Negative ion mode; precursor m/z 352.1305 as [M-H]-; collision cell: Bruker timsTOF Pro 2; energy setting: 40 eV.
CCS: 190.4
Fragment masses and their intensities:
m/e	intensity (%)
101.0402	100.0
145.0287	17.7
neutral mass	353.1376
precursor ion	C19H18N3O4-
formula	C19H19N3O4
rdbe	12
smiles	Cc1c(C2OCCC2NC(=O)c2cc3ccccc3c(=O)o2)cnn1C
name	N-[(2R,3S)-2-(1,5-dimethyl-1H-pyrazol-4-yl)oxolan-3-yl]-1-oxo-1H-isochromene-3-carboxamide
